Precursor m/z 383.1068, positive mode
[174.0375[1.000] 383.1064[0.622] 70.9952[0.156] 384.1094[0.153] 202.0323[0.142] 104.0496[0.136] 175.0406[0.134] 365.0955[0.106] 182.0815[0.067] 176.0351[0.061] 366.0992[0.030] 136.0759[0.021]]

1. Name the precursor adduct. [M+H]+
2. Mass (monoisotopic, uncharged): 382.0987
3. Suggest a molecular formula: C20H18N2O4S
4. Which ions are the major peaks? 365.0955 C20H17N2O3S+; 202.0323 C11H8NOS+; 182.0815 C9H12NO3+; 174.0375 C10H8NS+; 104.0496 C7H6N+
5. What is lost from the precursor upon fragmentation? H2O (water) to 365.0955
6. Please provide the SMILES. Cc1cc(OCC(=O)O)ccc1NC(=O)Cc1csc(-c2ccccc2)n1
7. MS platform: Bruker timsTOF Pro 2
8. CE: 20/40/60 eV combined
9. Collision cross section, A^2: 197.1
